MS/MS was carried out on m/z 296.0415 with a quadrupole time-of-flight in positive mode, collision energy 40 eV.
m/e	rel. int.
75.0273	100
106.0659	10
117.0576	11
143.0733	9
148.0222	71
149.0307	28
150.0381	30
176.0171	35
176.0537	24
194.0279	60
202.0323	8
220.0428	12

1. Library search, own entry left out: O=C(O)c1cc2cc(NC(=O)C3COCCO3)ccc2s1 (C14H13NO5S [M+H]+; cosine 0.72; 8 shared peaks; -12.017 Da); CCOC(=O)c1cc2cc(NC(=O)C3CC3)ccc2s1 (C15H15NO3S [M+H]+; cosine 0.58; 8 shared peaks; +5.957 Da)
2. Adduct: [M+H]+
3. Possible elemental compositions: C13H13NO3S2 (+1.8 ppm), C8H6ClN9O2 (+3.1 ppm), C11H10FN5S2 (-6.6 ppm), C11H4F3N5O2 (+8.5 ppm); 50 CHNOPSFCl formulas within 10 ppm
4. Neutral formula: C13H13NO3S2
5. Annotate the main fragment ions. 220.0428 C11H10NO2S+; 194.0279 C9H8NO2S+; 176.0537 C10H10NS+; 176.0171 C9H6NOS+; 150.0381 C8H8NS+; 149.0307 C8H7NS+; 148.0222 C8H6NS+; 75.0273 C3H7S+
6. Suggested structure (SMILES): CSC(C)C(=O)Nc1ccc2sc(C(=O)O)cc2c1
